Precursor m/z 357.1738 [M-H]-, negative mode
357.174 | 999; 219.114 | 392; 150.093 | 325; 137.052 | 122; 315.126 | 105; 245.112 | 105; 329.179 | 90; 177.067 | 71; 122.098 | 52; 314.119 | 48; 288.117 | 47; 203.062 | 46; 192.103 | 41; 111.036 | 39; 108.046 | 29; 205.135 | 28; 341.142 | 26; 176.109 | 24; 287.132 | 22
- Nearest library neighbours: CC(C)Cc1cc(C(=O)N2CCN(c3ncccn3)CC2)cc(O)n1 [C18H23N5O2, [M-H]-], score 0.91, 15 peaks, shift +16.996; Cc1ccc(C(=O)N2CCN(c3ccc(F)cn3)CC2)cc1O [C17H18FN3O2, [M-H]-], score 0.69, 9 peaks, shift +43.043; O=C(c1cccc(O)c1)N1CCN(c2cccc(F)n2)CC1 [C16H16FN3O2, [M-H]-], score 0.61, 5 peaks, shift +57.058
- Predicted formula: C19H23FN4O2
- Which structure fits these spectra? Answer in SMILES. CC(C)Cc1cc(C(=O)N2CCN(c3ccc(F)cn3)CC2)cc(O)n1
- Which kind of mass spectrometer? Bruker timsTOF Pro 2
- Energy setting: 40 eV
- CCS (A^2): 198.9
